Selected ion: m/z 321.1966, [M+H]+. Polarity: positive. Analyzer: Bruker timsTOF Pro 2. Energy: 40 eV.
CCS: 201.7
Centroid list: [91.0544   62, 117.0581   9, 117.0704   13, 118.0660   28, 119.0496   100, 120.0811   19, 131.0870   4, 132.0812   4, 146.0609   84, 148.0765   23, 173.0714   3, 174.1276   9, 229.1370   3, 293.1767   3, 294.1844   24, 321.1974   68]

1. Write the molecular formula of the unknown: C21H24N2O
2. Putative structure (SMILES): O=C(c1ccc2c(c1)CNC2)N1CCC(Cc2ccccc2)CC1
